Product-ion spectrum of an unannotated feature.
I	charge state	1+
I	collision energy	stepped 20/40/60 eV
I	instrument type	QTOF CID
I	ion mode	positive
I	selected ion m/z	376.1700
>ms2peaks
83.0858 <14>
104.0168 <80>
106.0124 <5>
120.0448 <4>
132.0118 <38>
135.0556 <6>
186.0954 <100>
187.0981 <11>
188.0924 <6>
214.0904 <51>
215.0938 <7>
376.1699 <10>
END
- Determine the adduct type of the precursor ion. [M+H]+
- From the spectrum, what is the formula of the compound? C19H25N3O3S
- In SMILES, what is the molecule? CCOc1ccccc1-c1noc(CSCC(=O)NC2CCCCC2)n1
